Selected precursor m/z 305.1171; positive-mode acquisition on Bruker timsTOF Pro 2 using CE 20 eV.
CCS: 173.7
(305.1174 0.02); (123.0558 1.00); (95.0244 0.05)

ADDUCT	[M+H]+
FORMULA	C15H17ClN4O
SMILES	CCn1cc(C(=O)Nc2cc(Cl)ccc2NC2CC2)cn1
